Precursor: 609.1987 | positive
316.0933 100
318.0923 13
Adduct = [2M+Na]+
Formula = C13H16ClN5O
Fragments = 316.0933 C13H16ClN5NaO+
Rdbe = 8
Instrument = Bruker timsTOF Pro 2
Collision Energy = 20 eV
Ccs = 237.9
